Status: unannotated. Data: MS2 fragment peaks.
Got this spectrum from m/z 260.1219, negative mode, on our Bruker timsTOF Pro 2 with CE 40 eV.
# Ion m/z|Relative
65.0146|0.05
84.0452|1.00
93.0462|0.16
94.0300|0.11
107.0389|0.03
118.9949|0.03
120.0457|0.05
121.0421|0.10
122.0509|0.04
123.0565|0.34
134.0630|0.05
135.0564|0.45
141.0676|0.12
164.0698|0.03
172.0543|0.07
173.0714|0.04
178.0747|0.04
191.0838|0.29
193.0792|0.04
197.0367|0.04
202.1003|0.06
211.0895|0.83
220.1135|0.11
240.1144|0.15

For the [M-H]- case the neutral comes to 260.1219 + 1.0073 = 261.1292 Da.
For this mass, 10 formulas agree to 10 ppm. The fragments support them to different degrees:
C12H21FNO2P -0.8 ppm, 84%
C11H17F2N3O2 +1.1 ppm, 91%
C13H21ClFNO -1.5 ppm, 61%
C14H16FN3O +5.5 ppm, 81%
C11H20FN3OS -7.4 ppm, 77%
Flag: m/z 141.0676 has no C12H21FNO2P-derived formula; C11H17F2N3O2 gives C6H9N2O2-.
Fragment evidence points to C11H17F2N3O2; deviation +1.1 ppm, 4 rings plus double bonds.
Breaking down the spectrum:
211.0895 C10H12FN2O2-, loss of CH4FN
191.0838 C10H11N2O2-, loss of CH5F2N
135.0564 C7H7N2O-, loss of C4H9F2NO
123.0565 C6H7N2O-, loss of C5H9F2NO
84.0452 C4H6NO-, loss of C7H10F2N2O
Structural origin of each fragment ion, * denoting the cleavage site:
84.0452 *N1CCCC1=O
Pretty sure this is N-(4,4-difluoropiperidin-3-yl)-2-(2-oxopyrrolidin-1-yl)acetamide, C11H17F2N3O2, SMILES O=C(CN1CCCC1=O)NC1CNCCC1(F)F.
